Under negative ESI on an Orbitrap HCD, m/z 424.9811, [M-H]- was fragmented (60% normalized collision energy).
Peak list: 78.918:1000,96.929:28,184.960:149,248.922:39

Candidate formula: C16H15BrN2O5S. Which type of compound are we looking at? Sulfanilides. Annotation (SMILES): COc1cc2onc(C)c2cc1NS(=O)(=O)c1cc(Br)ccc1OC.
